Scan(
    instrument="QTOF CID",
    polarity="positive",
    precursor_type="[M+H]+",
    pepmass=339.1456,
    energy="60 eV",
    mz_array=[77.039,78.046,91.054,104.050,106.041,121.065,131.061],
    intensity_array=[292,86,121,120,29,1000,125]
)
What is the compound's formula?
C18H18N4O3
What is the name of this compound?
(1-phenyl-1H-1,2,3,4-tetrazol-5-yl)methyl 3-(4-methoxyphenyl)propanoate
SMILES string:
COc1ccc(CCC(=O)OCc2nnnn2-c2ccccc2)cc1
